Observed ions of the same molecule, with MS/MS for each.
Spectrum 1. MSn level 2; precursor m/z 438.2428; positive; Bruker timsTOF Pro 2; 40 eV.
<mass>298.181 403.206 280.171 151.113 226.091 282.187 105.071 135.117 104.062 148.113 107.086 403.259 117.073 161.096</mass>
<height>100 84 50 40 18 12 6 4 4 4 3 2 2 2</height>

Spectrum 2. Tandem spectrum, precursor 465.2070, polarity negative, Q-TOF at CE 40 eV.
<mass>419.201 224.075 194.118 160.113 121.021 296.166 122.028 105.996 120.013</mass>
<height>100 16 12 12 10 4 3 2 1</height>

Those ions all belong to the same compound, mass 420.2090 from 438.2428 as [M+NH4]+, 420.2088 from 465.2070 as [M+HCOO]-.
Q: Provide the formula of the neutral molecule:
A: C22H32N2O4S
Q: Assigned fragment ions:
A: from the [M+NH4]+ precursor, 403.206 C22H31N2O3S+; 298.181 C19H24NO2+; 280.171 C19H22NO+; 226.091 C11H16NO2S+; 151.113 C10H15O+
Q: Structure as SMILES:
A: CC(C)NS(=O)(=O)Cc1ccc(CNC(=O)C23CC4CC(CC(O)(C4)C2)C3)cc1
Q: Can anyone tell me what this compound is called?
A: 3-hydroxy-N-[(4-{[(propan-2-yl)sulfamoyl]methyl}phenyl)methyl]adamantane-1-carboxamide
